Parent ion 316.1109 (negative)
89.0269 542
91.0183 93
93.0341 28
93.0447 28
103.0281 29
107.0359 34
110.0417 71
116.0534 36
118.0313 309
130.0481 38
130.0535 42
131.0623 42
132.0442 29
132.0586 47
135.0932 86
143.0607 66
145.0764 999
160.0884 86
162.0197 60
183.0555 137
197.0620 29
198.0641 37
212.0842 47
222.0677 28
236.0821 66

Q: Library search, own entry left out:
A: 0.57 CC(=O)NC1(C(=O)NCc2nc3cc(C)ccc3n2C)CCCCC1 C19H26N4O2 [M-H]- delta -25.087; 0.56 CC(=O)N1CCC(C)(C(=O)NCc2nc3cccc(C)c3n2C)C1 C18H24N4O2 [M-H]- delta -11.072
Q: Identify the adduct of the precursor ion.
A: [M-H]-
Q: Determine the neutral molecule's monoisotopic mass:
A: 317.1176
Q: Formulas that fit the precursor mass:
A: C13H17F2N3O4 (-1.7 ppm), C10H24ClN3O4S (+1.8 ppm), C16H16FN3O3 (+1.9 ppm), C19H15N3O2 (+5.5 ppm); 50 CHNOPSFCl formulas within 10 ppm
Q: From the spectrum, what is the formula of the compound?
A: C16H16FN3O3
Q: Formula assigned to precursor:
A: C16H15FN3O3-
Q: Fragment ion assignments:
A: 145.0764 C9H9N2-; 143.0607 C9H7N2-; 130.0535 C8H6N2-; 107.0359 C6H5NO-; 91.0183 C6H3O-; 89.0269 C6H3N-
Q: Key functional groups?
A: carboxylic acid; amide; benzene ring; pyrimidine; aryl fluoride
Q: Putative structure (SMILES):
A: Cc1ncc(C(=O)Nc2cc(C(=O)O)ccc2F)c(C(C)C)n1
Q: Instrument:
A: Bruker timsTOF Pro 2
Q: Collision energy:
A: 60 eV
Q: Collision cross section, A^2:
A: 253.5
